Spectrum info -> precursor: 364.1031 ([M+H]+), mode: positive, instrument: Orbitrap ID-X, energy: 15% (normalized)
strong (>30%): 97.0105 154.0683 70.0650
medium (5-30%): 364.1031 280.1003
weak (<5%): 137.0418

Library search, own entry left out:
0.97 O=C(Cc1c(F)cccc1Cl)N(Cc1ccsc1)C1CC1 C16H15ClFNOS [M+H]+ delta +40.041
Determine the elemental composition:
C18H21NO3S2
Determine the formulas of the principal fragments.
154.0683 C8H12NS+, 97.0105 C5H5S+, 70.0650 C4H8N+
Annotated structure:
CS(=O)(=O)c1ccc(CCC(=O)N(Cc2ccsc2)C2CC2)cc1
